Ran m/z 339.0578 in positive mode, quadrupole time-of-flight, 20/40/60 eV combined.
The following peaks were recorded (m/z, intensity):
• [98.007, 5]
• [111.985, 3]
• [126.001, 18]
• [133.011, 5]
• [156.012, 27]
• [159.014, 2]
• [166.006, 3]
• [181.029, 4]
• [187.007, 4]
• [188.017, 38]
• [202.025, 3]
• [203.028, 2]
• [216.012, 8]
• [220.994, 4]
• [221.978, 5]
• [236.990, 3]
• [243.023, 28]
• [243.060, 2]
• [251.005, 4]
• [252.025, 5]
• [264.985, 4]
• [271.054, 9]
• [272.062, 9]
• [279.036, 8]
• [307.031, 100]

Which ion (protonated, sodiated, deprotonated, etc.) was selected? [M+H]+. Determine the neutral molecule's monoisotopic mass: 338.0492. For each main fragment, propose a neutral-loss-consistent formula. 307.031 C14H12ClN2O2S+, 243.023 C12H7N2O2S+, 156.012 C6H6NO2S+. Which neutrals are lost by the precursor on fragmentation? CH4O (methanol) to 307.031. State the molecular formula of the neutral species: C15H15ClN2O3S. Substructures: amide, methoxy, benzene ring, thiazole, aryl chloride. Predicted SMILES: COCc1ncsc1C(=O)N1CC(C)Oc2c(Cl)cccc21. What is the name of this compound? 8-chloro-4-[4-(methoxymethyl)-1,3-thiazole-5-carbonyl]-2-methyl-3,4-dihydro-2H-1,4-benzoxazine.
